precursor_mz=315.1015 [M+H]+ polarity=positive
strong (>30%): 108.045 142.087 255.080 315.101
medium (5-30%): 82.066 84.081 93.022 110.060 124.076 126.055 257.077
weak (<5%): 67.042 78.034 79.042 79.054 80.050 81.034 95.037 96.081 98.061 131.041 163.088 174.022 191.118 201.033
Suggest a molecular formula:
C13H18N2O5S
Give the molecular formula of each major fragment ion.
255.080 C11H15N2O3S+, 142.087 C7H12NO2+, 108.045 C6H6NO+
Which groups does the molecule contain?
carboxylic acid; methoxy; sulfonamide; pyridine; piperidine
Structure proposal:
N1(S(=O)(=O)c2cncc(OC)c2)CCCCC1CC(=O)O
Instrument:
Bruker timsTOF Pro 2
Which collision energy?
stepped 20/40/60 eV
CCS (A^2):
167.1
